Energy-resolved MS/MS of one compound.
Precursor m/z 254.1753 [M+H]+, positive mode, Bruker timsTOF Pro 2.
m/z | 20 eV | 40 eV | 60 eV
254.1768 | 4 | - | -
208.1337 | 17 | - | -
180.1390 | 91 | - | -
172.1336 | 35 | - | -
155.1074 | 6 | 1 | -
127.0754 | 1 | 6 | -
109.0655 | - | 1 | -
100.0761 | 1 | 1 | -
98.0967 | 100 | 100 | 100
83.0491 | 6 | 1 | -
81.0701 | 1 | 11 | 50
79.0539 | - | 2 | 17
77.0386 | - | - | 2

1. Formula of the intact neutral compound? C14H23NO3
2. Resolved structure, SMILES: CCOC(=O)C1(NC(=O)C2CCC2)CCCCC1
